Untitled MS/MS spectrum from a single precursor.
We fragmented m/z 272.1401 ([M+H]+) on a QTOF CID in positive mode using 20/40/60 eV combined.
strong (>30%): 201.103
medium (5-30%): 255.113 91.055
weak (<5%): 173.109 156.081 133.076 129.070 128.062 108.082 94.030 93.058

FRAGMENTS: 255.113 C15H15N2O2+, 201.103 C12H13N2O+, 91.055 C7H7+
NEUTRAL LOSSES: H3N (ammonia) to 255.113
FORMULA: C15H17N3O2
RDBE: 9
SMILES: Cc1ccc(-c2nn(CCC(N)=O)c(=O)cc2C)cc1
NAME: 3-[4-methyl-3-(4-methylphenyl)-6-oxo-1,6-dihydropyridazin-1-yl]propanamide
